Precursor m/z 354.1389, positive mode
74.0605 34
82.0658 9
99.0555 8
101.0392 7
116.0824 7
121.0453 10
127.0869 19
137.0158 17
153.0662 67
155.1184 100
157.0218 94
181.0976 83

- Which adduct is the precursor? [M+H]+
- Computed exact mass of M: 353.1306
- Chemical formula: C17H21ClFN3O2
- Annotate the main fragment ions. 181.0976 C9H13N2O2+, 157.0218 C8H7ClF+, 155.1184 C8H15N2O+
- 2D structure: CC(NC(=O)N1CC(NC(=O)C2CCC2)C1)c1c(F)cccc1Cl
- Instrument: Bruker timsTOF Pro 2
- Which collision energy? 40 eV
- Collision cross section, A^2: 181.8
